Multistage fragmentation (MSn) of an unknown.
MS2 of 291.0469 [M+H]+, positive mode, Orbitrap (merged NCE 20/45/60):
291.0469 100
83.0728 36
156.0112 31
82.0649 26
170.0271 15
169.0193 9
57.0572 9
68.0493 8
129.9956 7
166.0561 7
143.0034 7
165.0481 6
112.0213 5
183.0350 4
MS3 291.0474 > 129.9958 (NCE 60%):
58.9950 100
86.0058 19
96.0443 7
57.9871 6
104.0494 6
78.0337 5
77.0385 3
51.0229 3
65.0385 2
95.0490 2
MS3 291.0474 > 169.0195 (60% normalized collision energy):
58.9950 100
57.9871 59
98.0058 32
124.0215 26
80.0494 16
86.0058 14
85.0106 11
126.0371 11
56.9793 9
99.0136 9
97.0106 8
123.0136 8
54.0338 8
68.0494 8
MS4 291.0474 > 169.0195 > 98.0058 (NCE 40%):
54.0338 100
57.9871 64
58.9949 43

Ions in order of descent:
C10H15N2O4S2+ -(C6H11NO2S)-> C4H4NO2S+
C10H15N2O4S2+ -(C3H8NO2S)-> C7H7NO2S+ -(C3H3O2)-> C4H4NS+
What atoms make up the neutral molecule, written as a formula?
C10H14N2O4S2
Report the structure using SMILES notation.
CS(=O)(=O)N1CCC(c2ncc(C(=O)O)s2)CC1
